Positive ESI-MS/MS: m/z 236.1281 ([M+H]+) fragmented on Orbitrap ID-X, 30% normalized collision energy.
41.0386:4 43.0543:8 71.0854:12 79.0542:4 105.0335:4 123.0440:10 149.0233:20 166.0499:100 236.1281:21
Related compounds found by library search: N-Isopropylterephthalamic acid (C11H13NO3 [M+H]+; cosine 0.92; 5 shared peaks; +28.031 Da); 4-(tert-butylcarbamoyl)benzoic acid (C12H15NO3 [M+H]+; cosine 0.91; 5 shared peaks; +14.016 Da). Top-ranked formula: C13H17NO3. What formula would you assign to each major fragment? 166.0499 C8H8NO3+; 149.0233 C8H5O3+; 123.0440 C7H7O2+; 71.0854 C5H11+; 43.0543 C3H7+. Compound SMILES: CC(C)(C)CNC(=O)c1ccc(C(=O)O)cc1.
